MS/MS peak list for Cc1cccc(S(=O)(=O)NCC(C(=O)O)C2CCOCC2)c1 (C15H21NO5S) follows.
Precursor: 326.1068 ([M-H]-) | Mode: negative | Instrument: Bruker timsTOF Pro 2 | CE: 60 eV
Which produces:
'77.965','3.1' NO2S-|'78.972','19.8' HNO2S-|'79.980','17.0' H2NO2S-|'106.065','100.0' C7H8N-|'107.049','4.9' C7H7O-|'170.028','42.2' C7H8NO2S-
CCS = 175.9
